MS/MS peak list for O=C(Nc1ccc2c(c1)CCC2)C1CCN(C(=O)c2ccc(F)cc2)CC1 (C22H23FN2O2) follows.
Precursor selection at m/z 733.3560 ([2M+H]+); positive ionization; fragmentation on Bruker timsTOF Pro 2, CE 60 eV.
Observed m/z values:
m/z|abundance|assignment
123.024|1000|C7H4FO+
134.096|66|C9H12N+
160.111|70|C11H14N+
184.112|121|C13H14N+
Collision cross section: 286.9
